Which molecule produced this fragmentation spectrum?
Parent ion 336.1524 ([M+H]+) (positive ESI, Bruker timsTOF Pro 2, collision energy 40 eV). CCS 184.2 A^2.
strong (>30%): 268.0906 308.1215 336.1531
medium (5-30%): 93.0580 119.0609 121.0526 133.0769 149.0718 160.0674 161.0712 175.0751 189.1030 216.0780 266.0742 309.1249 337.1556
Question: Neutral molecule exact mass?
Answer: 335.1445
Question: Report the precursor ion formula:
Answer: C17H20F2N3O2+
Question: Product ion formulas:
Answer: 308.1215 C15H16F2N3O2+; 268.0906 C12H12F2N3O2+; 216.0780 C11H10N3O2+
Question: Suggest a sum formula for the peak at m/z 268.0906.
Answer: C12H12F2N3O2+
Question: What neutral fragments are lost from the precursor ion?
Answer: C2H4 (ethylene) to 308.1215
Question: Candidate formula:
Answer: C17H19F2N3O2
Question: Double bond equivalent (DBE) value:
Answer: 9
Question: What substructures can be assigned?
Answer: amide; pyridine
Question: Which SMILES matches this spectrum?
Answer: Cc1cc(-c2nc(C(=O)N(CC(F)F)CC3CCC3)co2)ccn1
